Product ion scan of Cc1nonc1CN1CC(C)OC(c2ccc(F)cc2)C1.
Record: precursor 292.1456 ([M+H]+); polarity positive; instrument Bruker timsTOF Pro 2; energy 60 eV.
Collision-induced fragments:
150.0722 49 C9H9FN+
148.0563 100 C9H7FN+
146.0530 10 C10H7F+
137.0638 11 C8H8FN+
135.0492 65 C8H6FN+
133.0453 41 C9H6F+
130.0657 15 C9H8N+
123.0613 17 C8H8F+
121.0454 29 C8H6F+
109.0453 46 C7H6F+
103.0547 22 C8H7+
101.0391 22 C8H5+
